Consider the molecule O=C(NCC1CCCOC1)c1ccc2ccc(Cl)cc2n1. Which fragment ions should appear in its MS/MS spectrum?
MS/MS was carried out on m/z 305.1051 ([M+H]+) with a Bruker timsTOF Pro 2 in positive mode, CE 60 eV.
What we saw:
126.0343 80 C9H4N+
127.0422 137 C9H5N+
135.0008 37
154.0405 36
162.0110 1000 C9H5ClN+
Ion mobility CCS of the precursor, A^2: 172.0
